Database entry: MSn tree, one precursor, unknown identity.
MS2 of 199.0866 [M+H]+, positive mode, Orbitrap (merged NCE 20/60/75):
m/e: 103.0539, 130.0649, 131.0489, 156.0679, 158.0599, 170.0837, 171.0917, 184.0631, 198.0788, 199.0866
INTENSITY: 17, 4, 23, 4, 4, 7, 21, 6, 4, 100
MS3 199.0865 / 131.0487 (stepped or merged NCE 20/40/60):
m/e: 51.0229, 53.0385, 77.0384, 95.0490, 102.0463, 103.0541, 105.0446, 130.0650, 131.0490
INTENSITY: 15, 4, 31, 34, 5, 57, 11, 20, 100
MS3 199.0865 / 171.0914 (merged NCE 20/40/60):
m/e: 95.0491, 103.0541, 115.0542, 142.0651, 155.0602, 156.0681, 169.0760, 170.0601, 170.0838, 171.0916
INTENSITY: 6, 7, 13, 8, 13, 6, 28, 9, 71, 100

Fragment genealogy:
C12H11N2O+, minus CO gives C11H11N2+
{"formula": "C12H10N2O", "class": "Alkaloids and derivatives > Harmala alkaloids", "name": "Harmol", "smiles": "Cc1[nH]ccc2c1[nH]c1cc(=O)ccc12", "reported_from": "Peganum harmala, Passiflora incarnata, Passiflora sexflora, Passiflora macrophylla and others"}
